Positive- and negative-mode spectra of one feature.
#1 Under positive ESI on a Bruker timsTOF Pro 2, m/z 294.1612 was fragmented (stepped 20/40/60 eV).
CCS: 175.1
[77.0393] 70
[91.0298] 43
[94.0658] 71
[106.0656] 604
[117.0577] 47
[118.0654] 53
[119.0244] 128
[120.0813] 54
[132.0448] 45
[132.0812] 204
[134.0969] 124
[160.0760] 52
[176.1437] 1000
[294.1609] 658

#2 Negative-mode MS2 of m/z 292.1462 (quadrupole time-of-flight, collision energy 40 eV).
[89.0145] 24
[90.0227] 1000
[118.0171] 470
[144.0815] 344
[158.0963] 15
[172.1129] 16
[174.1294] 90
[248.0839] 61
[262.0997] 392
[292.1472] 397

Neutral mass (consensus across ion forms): 293.1539 from 294.1612 as [M+H]+, 293.1535 from 292.1462 as [M-H]-
Formula	C18H19N3O
Fragments	from the [M+H]+ precursor, 176.1437 C12H18N+; 119.0244 C6H3N2O+; 117.0577 C8H7N+; 106.0656 C7H8N+; 77.0393 C6H5+
Smiles	CCC1(CC)CN(C(=O)c2cc(C#N)c[nH]2)c2ccccc21
